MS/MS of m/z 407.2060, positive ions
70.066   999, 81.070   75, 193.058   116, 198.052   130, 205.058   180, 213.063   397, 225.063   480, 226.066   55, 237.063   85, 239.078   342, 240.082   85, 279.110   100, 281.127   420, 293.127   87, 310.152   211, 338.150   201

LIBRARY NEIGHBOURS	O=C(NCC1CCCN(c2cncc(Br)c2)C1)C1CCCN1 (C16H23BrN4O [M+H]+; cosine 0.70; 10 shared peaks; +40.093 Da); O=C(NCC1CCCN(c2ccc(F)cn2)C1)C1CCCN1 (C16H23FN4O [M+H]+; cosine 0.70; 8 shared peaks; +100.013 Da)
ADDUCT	[M+H]+
FORMULA	C21H25F3N4O
FRAGMENTS	281.127 C15H16F3N2+; 239.078 C12H10F3N2+; 225.063 C11H8F3N2+; 213.063 C10H8F3N2+; 70.066 C4H8N+
DIAGNOSTIC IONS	70.066 = pyrrolinium (proline/pyrrolidine immonium)
GROUPS	amide; secondary amine; benzene ring; pyridine; piperidine; pyrrolidine; trifluoromethyl
SMILES	O=C(NCC1CCCN(c2cc(C(F)(F)F)nc3ccccc23)C1)C1CCCN1
INSTRUMENT	Bruker timsTOF Pro 2
COLLISION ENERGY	60 eV
CCS	188.3
